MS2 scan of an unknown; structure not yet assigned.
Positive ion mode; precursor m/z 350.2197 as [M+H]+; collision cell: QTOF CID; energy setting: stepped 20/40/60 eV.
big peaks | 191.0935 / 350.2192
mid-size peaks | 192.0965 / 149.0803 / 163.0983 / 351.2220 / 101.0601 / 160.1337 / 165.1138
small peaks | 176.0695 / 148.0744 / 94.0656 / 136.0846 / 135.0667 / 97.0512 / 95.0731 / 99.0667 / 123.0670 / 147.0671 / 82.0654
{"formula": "C17H27N5O3", "rdbe": "7", "groups": "ester; amide; aniline nitrogen", "smiles": "CC1=C(C(=O)NC(C)CCC(=O)OC(C)C)C(C)n2ncnc2N1C"}
